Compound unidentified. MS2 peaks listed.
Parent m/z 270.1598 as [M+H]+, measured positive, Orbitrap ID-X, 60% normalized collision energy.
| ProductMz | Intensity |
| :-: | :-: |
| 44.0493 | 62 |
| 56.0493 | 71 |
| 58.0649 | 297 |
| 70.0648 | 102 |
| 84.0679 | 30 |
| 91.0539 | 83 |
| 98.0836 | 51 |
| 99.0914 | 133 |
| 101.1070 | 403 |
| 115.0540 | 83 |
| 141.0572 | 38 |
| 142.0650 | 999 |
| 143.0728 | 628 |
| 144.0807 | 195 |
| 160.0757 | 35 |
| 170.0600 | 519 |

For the [M+H]+ case the neutral comes to 270.1598 - 1.0073 = 269.1525 Da.
We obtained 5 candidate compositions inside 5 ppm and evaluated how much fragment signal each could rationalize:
C16H19N3O -1.1 ppm, 100%
C8H23N5O3S +1.3 ppm, 31%
C8H21ClFN7 -2.1 ppm, 46%
C11H19F4N3 +3.8 ppm, 31%
C9H16FN9 +4.7 ppm, 85%
Since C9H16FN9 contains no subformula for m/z 170.0600, and C16H19N3O yields C11H8NO+, the latter is preferred.
Preferred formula C16H19N3O -- -1.1 ppm, RDBE 9, strongest fragment support.
Peak-by-peak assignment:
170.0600 C11H8NO+, loss of C5H12N2
143.0728 C10H9N+, loss of C6H11N2O
142.0650 C10H8N+, loss of C6H12N2O
101.1070 C5H13N2+, loss of C11H7NO
58.0649 C3H8N+, loss of C13H12N2O
Here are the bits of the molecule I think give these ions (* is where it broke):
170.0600 *C(=O)Cc1cccc2ncccc12
143.0728 *Cc1cccc2ncccc12
142.0650 *Cc1cccc2ncccc12
101.1070 *N1CCN(C)CC1
Formula C16H19N3O - structure O=C(Cc1cccc2ncccc12)N1CCN(C)CC1.
